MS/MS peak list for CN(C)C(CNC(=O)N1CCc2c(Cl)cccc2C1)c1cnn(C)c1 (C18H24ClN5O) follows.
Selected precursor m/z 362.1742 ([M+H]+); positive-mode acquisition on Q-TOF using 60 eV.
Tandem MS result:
MZ         int        annotation
115.054    79         C9H7+
116.062    100        C9H8+
140.050    21         C10H6N+
141.058    35         C10H7N+
151.031    38         C9H8Cl+
159.068    52
176.027    81         C10H7ClN+
CCS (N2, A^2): 191.6
